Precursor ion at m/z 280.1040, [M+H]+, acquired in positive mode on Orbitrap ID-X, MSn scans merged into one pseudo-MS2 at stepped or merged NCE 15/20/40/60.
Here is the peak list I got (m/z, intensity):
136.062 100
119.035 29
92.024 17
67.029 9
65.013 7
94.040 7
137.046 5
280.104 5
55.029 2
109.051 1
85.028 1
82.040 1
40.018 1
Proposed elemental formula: C11H13N5O4
Can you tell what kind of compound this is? Organoheterocyclic compounds / Imidazopyrimidines
Give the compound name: decoyinine
Give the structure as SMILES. C=C1OC(CO)(n2cnc3c(N)ncnc32)C(O)C1O
